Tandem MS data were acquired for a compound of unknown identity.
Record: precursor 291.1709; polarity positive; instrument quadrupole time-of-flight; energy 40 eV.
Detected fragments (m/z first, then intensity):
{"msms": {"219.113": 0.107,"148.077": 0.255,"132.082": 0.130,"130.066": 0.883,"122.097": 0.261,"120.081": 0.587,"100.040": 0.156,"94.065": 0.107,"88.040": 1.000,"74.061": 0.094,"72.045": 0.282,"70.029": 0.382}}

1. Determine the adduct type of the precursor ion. [M+H]+
2. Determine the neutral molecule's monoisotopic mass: 290.1630
3. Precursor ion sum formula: C16H23N2O3+
4. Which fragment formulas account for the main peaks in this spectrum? 148.077 C9H10NO+, 130.066 C9H8N+, 122.097 C8H12N+, 120.081 C8H10N+, 100.040 C4H6NO2+, 88.040 C3H6NO2+, 72.045 C3H6NO+, 70.029 C3H4NO+
5. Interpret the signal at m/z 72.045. C3H6NO+
6. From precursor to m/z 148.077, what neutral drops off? C7H13NO2
7. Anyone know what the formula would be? C16H22N2O3
8. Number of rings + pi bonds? 7
9. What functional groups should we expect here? amide, benzene ring
10. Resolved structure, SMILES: CCc1ccccc1NC(=O)C(=O)N1CCOCCC1C
